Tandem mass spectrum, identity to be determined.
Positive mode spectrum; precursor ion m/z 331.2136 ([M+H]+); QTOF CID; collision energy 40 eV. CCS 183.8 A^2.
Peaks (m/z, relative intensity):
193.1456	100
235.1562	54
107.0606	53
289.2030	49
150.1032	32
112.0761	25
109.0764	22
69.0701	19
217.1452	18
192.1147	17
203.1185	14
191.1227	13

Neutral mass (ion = [M+H]+): 331.2136 - 1.0073 = 330.2063 Da.
There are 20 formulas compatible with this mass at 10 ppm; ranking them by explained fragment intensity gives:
C18H26N4O2 +2.3 ppm, 97%
C11H23FN10O +6.9 ppm, 97%
C13H27ClN8 +4.9 ppm, 87%
C16H31N2O3P -2.7 ppm, 82%
C16H25F3N4 +9.7 ppm, 82%
Result: C18H26N4O2 (+2.3 ppm, RDBE 8). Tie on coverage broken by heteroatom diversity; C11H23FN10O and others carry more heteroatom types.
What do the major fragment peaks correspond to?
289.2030 C16H25N4O+, loss of ketene (C2H2O)
235.1562 C12H19N4O+, loss of C6H8O
193.1456 C10H17N4+, loss of C8H10O2
150.1032 C8H12N3+, loss of C10H15NO2
107.0606 C6H7N2+, loss of C12H20N2O2
Portions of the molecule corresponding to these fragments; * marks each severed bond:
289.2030 *N1CCN(Cc2cccc(NC(=O)C3CCCC3)n2)CC1
235.1562 *Nc1cccc(CN2CCN(C(C)=O)CC2)n1
193.1456 *Nc1cccc(CN2CCN(*)CC2)n1
107.0606 *Cc1cccc(N*)n1
The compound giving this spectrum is N-{6-[(4-acetylpiperazin-1-yl)methyl]pyridin-2-yl}cyclopentanecarboxamide, C18H26N4O2, SMILES CC(=O)N1CCN(Cc2cccc(NC(=O)C3CCCC3)n2)CC1.
